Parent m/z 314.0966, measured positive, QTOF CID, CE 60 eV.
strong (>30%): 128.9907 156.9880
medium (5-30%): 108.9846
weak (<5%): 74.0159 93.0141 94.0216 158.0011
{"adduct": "[M+H]+", "neutral_mass": "313.0881", "precursor_ion": "C15H18ClFNO3+", "fragments": "128.9907 C6H3ClF+", "formula": "C15H17ClFNO3", "rdbe": "7", "groups": "ester; amide; benzene ring; piperidine; aryl fluoride; aryl chloride", "smiles": "CCOC(=O)C1CCN(C(=O)c2cc(Cl)ccc2F)CC1", "name": "ethyl 1-(5-chloro-2-fluorobenzoyl)piperidine-4-carboxylate"}
